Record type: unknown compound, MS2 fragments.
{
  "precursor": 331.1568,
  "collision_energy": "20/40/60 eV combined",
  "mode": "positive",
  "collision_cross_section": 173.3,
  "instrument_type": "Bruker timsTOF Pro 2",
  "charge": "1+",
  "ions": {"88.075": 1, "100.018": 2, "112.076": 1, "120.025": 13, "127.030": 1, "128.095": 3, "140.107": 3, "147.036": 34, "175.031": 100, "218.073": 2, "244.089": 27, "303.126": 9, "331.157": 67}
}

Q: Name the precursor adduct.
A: [M+H]+
Q: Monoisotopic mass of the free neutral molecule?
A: 330.1492
Q: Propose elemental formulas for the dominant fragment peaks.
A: 303.126 C15H16FN4O2+; 244.089 C13H11FN3O+; 175.031 C9H4FN2O+; 147.036 C8H4FN2+; 128.095 C6H12N2O+
Q: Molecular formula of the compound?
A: C17H19FN4O2
Q: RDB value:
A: 10
Q: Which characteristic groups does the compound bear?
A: amide; tertiary amine; benzene ring; morpholine; pyrrolidine; aryl fluoride
Q: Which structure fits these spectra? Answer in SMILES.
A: O=C(c1cc2nccnc2cc1F)N1CCC(N2CCOCC2)C1
